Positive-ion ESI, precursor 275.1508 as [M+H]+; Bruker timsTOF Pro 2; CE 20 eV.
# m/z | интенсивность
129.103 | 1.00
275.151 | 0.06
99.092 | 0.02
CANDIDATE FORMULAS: C14H18N4O2 (+2.0 ppm), C11H19FN4O3 (-2.2 ppm), C9H19ClN8 (+5.1 ppm); 12 CHNOPSFCl formulas within 10 ppm
FORMULA: C14H18N4O2
FRAGMENTS: 129.103 C6H13N2O+
GROUPS: alcohol; secondary amine; tertiary amine; benzene ring; piperazine
SMILES: OCC1CNCCN1Cc1nc(-c2ccccc2)no1
